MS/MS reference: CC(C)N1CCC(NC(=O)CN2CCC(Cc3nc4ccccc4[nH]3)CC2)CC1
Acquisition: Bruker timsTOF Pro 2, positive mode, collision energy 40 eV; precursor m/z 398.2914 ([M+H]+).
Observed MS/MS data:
| mz | intensity |
| ----- | ----- |
| 96.0808 | 999 |
| 228.1499 | 318 |
| 398.2926 | 188 |
| 199.1234 | 125 |
| 126.1279 | 124 |
| 124.1125 | 42 |
| 133.0748 | 20 |
